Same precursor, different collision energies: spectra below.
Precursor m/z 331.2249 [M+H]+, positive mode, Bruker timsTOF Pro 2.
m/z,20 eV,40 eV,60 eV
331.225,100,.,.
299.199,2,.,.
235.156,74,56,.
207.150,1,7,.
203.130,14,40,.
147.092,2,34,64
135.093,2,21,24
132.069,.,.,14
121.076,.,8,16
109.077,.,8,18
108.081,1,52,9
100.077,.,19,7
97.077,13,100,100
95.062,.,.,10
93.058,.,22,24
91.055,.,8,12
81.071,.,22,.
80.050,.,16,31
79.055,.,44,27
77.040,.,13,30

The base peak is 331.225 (C17H27N6O+) when the collision energy is low and 97.077 (C5H9N2+) when it is high.
Q: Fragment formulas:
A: 235.156 C12H19N4O+, 203.130 C11H15N4+, 147.092 C9H11N2+, 135.093 C8H11N2+, 132.069 C8H8N2+, 121.076 C7H9N2+, 109.077 C6H9N2+, 108.081 C7H10N+
Q: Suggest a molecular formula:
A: C17H26N6O
Q: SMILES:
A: COC1CC(c2nc(C)c(C)[nH]2)N(Cc2cn(CC3CC3)nn2)C1
